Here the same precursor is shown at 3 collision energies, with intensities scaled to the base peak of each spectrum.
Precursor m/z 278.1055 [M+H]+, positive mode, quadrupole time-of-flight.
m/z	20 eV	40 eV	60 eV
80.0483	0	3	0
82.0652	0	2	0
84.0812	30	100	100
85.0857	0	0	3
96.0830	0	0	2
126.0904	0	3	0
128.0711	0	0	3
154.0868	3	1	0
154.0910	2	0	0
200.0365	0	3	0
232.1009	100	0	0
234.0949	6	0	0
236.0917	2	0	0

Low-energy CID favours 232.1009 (C10H18NO3S+), whereas high-energy CID favours 84.0812 (C5H10N+).
Fragments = 232.1009 C10H18NO3S+, 84.0812 C5H10N+
Formula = C11H19NO5S
Smiles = C(=O)(O)C1(C)CCCN1C(=O)CS(=O)(=O)C(C)C
